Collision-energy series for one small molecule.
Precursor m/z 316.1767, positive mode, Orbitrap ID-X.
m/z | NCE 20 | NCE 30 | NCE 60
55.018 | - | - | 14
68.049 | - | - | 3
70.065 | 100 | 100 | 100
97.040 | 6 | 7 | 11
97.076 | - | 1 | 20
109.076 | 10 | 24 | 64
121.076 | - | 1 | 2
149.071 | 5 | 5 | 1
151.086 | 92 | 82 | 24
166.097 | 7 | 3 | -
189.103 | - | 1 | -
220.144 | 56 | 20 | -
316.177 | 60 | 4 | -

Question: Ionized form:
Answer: [M+H]+
Question: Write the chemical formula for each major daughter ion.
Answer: 220.144 C12H18N3O+, 151.086 C8H11N2O+, 109.076 C6H9N2+, 97.076 C5H9N2+, 97.040 C4H5N2O+, 70.065 C4H8N+, 55.018 C3H3O+
Question: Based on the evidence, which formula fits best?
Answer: C16H21N5O2
Question: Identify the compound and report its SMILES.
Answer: Cc1n[nH]c(C)c1CCC(=O)N1CCC(Oc2cccnn2)C1
